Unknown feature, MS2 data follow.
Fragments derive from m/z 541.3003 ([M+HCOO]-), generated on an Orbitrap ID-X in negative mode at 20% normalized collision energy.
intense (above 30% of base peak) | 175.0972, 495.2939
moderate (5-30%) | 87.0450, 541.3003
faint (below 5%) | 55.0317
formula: C27H44O8
smiles: CC(O)(CO)CCC(O)C(C)(O)C1CCC2(O)C3=CC(=O)C4CC(O)C(O)CC4(C)C3CCC12C
reported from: Vitex glabrata, Chenopodium quinoa, Vitex pinnata, Vitex canescens
